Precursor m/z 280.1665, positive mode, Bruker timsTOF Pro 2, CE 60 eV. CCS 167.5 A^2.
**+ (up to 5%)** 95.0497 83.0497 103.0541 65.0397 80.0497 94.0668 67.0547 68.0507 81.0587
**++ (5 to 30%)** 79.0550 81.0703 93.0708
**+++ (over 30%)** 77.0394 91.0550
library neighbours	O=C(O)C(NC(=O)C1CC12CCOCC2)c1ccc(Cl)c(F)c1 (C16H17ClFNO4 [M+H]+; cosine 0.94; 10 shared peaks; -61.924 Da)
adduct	[M+H]+
formula	C14H21N3O3
fragments	93.0708 C7H9+; 91.0550 C7H7+; 81.0703 C6H9+; 79.0550 C6H7+; 77.0394 C6H5+
smiles	CC(=O)NC(C)(C)c1noc(C2CC23CCOCC3)n1
